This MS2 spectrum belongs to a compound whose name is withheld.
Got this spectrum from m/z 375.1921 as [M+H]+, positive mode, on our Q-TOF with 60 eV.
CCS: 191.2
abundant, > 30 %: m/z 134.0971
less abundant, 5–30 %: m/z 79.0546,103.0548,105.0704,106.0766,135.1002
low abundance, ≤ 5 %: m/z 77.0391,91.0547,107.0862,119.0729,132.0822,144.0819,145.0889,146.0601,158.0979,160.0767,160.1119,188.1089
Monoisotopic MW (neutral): 374.1842
Ion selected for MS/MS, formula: C20H27N2O5+
Top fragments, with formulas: 134.0971 C9H12N+; 119.0729 C8H9N+; 105.0704 C8H9+; 103.0548 C8H7+; 91.0547 C7H7+; 77.0391 C6H5+
Telltale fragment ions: 77.0391 = phenyl
Formula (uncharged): C20H26N2O5
Tentative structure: Cc1cccc(N2CC(C(=O)N(CC(=O)O)C3CCOCC3)CC2=O)c1C
